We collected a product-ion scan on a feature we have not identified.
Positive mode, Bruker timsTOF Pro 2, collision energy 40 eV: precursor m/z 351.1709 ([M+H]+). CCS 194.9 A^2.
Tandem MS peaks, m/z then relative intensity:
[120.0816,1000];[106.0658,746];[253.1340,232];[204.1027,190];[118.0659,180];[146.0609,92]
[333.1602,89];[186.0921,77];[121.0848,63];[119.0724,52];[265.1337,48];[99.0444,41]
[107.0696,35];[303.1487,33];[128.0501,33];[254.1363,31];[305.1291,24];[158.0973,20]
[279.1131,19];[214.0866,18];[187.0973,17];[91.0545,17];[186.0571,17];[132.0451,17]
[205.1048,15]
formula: C21H22N2O3
smiles: N1(C(=O)Cc2ccc(NC(=O)C3CCOC3)cc2)CCc2ccccc21
